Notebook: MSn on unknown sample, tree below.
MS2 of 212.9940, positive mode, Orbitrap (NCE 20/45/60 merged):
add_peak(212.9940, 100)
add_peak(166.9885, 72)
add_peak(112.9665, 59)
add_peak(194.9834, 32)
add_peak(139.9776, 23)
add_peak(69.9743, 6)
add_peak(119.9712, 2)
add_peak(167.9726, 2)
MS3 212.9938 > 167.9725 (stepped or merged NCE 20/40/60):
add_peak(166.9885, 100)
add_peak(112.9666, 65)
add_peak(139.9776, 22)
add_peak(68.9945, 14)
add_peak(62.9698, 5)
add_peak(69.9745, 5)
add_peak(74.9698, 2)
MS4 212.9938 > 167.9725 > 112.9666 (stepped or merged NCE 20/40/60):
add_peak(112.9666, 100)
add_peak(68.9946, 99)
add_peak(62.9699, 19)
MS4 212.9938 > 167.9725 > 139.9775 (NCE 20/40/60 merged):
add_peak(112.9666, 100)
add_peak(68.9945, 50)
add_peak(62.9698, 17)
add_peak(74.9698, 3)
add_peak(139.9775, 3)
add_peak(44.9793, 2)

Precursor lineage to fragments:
C5H4F3N2O2S+ -(CH3NO)-> C4HF3NOS+ -(C2HNO)-> C2F3S+
C5H4F3N2O2S+ -(CH3NO)-> C4HF3NOS+ -(CO)-> C3HF3NS+
How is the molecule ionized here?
[M+H]+
Formula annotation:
C5H3F3N2O2S
Putative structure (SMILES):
Nc1nc(C(=O)O)c(C(F)(F)F)s1
